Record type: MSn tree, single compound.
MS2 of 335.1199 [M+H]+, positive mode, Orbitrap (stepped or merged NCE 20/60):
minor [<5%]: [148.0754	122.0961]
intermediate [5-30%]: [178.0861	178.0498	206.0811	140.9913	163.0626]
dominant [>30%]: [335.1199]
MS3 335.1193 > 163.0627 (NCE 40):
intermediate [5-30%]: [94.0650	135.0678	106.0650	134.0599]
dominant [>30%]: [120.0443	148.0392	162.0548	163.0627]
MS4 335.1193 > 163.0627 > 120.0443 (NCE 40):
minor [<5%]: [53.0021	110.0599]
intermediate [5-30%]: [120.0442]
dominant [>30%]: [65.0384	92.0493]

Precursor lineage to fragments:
C17H17F2N2O3+ -(C8H8F2NO)-> C9H9NO2+ -(C2H3O)-> C7H6NO+
formula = C17H16F2N2O3
smiles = c1c(F)cc(NC(=O)c2c(OC)cc(=O)n3c2CCCC3)cc1F
name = N-(3,5-difluorophenyl)-8-methoxy-6-oxo-2,3,4,6-tetrahydro-1H-quinolizine-9-carboxamide
